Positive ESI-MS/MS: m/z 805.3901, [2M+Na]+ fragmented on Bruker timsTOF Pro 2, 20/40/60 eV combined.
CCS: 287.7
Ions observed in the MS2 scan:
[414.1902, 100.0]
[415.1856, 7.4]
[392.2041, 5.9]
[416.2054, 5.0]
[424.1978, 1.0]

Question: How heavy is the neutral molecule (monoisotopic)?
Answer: 391.2008
Question: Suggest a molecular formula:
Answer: C22H25N5O2
Question: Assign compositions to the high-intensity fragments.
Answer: 414.1902 C22H25N5NaO2+
